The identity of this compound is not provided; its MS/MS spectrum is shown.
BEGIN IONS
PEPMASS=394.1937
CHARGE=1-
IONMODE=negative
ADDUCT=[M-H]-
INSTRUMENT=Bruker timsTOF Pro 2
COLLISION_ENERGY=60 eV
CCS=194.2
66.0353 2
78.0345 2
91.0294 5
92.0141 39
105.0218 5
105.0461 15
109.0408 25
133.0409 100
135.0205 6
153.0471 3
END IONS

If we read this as [M-H]-, the neutral should be 394.1937 + 1.0073 = 395.2010 Da.
65 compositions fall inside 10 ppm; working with C20H27F2N3O3 (-2.7 ppm; RDBE 8).
Formulas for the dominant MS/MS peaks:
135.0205 C6H3N2O2-, loss of C14H23F2NO
133.0409 C7H5N2O-, loss of C13H21F2NO2
109.0408 C5H5N2O-, loss of C15H21F2NO2
105.0461 C6H5N2-, loss of C14H21F2NO3
92.0141 C5H2NO-, loss of C15H24F2N2O2
Fragmentation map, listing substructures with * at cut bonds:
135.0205 *Oc1cccc(NC(*)=O)n1
109.0408 *Nc1cccc(O*)n1
92.0141 *Oc1cccc(*)n1
Taken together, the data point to 4-cyclopentaneamido-N-[6-(2,2-difluoroethoxy)pyridin-2-yl]cyclohexane-1-carboxamide (C20H27F2N3O3; O=C(Nc1cccc(OCC(F)F)n1)C1CCC(NC(=O)C2CCCC2)CC1).
